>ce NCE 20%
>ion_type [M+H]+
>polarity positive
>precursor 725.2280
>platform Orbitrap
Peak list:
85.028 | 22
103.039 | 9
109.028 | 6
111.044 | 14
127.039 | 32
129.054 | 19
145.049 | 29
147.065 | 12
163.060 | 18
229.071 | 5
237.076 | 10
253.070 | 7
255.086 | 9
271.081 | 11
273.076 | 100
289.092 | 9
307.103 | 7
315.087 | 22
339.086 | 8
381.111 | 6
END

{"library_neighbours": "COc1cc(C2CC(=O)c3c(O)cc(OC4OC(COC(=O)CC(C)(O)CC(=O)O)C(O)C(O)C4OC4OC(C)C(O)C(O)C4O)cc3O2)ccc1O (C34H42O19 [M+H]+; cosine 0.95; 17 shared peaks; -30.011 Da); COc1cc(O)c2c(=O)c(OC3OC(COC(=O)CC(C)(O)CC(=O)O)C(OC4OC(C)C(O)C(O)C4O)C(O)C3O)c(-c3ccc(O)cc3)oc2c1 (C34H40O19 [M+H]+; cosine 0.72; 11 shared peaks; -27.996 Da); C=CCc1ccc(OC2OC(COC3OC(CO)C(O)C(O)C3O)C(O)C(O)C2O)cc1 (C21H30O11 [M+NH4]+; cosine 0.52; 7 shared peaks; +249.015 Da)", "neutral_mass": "724.2215", "formula": "C33H40O18", "precursor_ion": "C33H41O18+", "class": "Flavonoid glycosides", "np_class": "Shikimates and Phenylpropanoids > Flavonoids > Flavanones", "smiles": "CC1OC(OC2C(Oc3cc(O)c4c(c3)OC(c3ccc(O)cc3)CC4=O)OC(COC(=O)CC(C)(O)CC(=O)O)C(O)C2O)C(O)C(O)C1O", "name": "Melitidin"}
